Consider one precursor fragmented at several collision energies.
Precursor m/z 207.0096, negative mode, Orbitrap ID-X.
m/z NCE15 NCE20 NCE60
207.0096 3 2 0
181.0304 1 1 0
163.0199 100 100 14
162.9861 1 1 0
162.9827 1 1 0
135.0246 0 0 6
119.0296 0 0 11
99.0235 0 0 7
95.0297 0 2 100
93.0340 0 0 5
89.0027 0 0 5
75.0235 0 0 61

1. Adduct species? [M-H]-
2. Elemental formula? C10H5FO4
3. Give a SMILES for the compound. O=C(O)c1cc(=O)c2ccc(F)cc2o1
